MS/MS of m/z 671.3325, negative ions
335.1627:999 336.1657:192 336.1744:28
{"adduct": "[2M-H]-", "neutral_mass": "336.1699", "formula": "C18H20N6O", "rdbe": "12", "instrument": "Bruker timsTOF Pro 2", "collision_energy": "20 eV", "ccs": "266.9"}
